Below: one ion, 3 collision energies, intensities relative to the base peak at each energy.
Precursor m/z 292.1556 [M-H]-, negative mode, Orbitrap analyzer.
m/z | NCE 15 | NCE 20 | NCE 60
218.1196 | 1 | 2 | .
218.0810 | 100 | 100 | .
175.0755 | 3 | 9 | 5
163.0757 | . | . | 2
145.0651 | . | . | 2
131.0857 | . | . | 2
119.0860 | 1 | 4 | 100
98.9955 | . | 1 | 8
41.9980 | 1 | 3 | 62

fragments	119.0860 C9H11-, 41.9980 CNO-
formula	C16H23NO4
smiles	Cc1cccc(C)c1CC(NC(=O)OC(C)(C)C)C(=O)O
